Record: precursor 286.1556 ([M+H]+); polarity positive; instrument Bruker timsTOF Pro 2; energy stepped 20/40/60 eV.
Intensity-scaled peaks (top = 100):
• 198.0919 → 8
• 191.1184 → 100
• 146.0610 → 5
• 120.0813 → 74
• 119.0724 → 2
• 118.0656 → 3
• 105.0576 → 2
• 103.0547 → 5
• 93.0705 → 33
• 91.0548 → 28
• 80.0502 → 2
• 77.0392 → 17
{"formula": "C16H19N3O2", "smiles": "CCNC(=O)NCc1ccc(Cn2ccccc2=O)cc1"}
